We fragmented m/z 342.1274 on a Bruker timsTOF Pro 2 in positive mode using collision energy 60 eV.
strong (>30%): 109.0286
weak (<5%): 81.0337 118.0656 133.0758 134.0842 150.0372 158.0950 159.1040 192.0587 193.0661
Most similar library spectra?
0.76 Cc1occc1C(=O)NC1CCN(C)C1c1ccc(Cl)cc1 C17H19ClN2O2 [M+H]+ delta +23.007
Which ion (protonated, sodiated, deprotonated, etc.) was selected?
[M+H]+
Formulas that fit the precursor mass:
C18H19N3O2S (+1.0 ppm), C26H15N (-1.0 ppm), C15H18ClF2N5 (-5.1 ppm), C20H20ClNO2 (+5.5 ppm), C12H21F2N3O4S (-5.7 ppm); 64 CHNOPSFCl formulas within 10 ppm
Predicted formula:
C18H19N3O2S
Q: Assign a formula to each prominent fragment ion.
192.0587 C9H10N3S+, 109.0286 C6H5O2+
Any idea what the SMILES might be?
C=CCn1c(C)cc(-c2csc(NC(=O)c3ccoc3C)n2)c1C
